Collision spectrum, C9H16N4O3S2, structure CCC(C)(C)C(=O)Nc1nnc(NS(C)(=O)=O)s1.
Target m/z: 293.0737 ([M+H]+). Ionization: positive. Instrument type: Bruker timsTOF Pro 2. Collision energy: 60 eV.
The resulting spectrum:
TALL: 71.0862 73.9943 116.0152 117.0234
SHORT: 99.9962 103.0559
